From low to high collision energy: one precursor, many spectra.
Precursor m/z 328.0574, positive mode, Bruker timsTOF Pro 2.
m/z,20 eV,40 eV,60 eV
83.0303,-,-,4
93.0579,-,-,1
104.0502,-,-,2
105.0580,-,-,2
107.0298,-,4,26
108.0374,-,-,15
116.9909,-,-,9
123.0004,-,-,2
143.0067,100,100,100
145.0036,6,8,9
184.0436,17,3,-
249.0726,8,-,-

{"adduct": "[M+H]+", "fragments": "184.0436 C8H10NO2S+, 143.0067 C7H5ClF+, 108.0374 C7H5F+, 107.0298 C7H4F+", "formula": "C15H15ClFNO2S", "smiles": "Cc1ccc(NCc2ccc(Cl)c(F)c2)cc1S(C)(=O)=O", "name": "N-[(4-chloro-3-fluorophenyl)methyl]-3-methanesulfonyl-4-methylaniline"}
